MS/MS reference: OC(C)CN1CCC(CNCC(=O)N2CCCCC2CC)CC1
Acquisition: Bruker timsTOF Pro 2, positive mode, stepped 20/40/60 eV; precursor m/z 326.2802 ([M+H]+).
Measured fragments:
156.139:100[C9H18NO+] 326.281:34[C18H36N3O2+] 98.097:15[C6H12N+] 154.123:9[C9H16NO+] 110.097:4[C7H12N+]
